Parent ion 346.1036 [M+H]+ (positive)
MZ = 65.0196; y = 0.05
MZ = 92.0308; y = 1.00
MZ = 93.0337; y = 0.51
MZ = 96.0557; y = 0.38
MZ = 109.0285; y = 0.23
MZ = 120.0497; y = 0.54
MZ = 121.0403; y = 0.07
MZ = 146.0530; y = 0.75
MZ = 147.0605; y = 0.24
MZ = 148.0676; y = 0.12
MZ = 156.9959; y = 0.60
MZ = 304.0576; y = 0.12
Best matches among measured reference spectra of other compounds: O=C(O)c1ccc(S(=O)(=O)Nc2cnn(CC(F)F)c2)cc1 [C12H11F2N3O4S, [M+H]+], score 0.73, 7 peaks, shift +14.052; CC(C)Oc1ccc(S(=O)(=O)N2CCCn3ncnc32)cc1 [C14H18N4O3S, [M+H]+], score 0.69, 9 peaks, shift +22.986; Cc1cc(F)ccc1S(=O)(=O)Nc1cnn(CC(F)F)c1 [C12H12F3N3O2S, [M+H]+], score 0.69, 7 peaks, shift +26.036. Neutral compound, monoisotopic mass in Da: 345.0959. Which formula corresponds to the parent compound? C14H17F2N3O3S. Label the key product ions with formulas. 156.9959 C6H5O3S+, 146.0530 C5H6F2N3+, 93.0337 C6H5O+. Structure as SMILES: CC(C)Oc1ccc(S(=O)(=O)Nc2cnn(CC(F)F)c2)cc1. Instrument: Bruker timsTOF Pro 2. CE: 40 eV. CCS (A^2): 186.4.
